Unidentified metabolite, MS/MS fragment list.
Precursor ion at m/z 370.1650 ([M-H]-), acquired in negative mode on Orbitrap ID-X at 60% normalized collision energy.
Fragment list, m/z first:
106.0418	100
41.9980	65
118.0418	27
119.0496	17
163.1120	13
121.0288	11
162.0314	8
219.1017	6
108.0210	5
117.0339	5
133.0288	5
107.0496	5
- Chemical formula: C21H25NO5
- What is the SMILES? CC(C)(C)Oc1ccc(CC(NC(=O)OCc2ccccc2)C(=O)O)cc1
- Can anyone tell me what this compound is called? Z-TYR(TBU)-OH
